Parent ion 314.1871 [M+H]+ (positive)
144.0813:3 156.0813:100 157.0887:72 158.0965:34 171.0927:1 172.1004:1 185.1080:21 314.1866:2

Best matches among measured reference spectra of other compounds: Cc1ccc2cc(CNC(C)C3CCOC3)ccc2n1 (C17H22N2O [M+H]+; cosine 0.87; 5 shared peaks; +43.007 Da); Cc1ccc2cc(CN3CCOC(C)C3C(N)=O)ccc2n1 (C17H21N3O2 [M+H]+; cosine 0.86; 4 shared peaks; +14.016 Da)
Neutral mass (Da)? 313.1790
Formula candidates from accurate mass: C12H29Cl2N5 (-0.6 ppm), C18H23N3O2 (+2.5 ppm), C13H23F4N3O (+6.7 ppm); 25 CHNOPSFCl formulas within 10 ppm
Formula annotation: C18H23N3O2
Give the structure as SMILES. c1cc2nc(C)ccc2cc1CNCC1(C(N)=O)CCOCC1
Proper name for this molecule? 4-({[(2-methylquinolin-6-yl)methyl]amino}methyl)oxane-4-carboxamide
Which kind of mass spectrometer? Bruker timsTOF Pro 2
Collision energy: 40 eV
Collision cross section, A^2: 181.0
